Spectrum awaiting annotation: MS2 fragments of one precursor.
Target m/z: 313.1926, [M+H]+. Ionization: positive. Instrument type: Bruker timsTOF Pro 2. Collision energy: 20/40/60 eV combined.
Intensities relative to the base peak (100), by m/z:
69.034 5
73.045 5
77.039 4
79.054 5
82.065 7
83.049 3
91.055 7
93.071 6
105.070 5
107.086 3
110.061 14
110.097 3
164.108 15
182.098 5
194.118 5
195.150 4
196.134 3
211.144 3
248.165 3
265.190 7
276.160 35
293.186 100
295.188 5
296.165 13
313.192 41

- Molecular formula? C16H25FN2O3
- Inferred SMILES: NC(=O)C1CCOC1CC1CCN(C(=O)C2(F)CCC2)CC1
